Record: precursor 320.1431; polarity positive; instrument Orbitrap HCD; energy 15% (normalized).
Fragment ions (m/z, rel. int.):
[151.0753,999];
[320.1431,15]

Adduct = [M+H]+
Formula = C16H21N3O2S
Groups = methoxy, secondary amine, thioether, benzene ring, pyrimidine
Smiles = COc1ccc(CNCCCSc2ncccn2)c(OC)c1
